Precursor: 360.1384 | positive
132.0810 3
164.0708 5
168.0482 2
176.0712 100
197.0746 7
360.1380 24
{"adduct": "[M+H]+", "formula": "C18H21N3O3S", "fragments": "197.0746 C9H13N2OS+, 176.0712 C10H10NO2+, 164.0708 C9H10NO2+", "smiles": "CC(C)(C)c1ncc(C(=O)NCc2ccc(N3CCOC3=O)cc2)s1", "instrument": "Bruker timsTOF Pro 2", "collision_energy": "20 eV", "ccs": "178.7"}
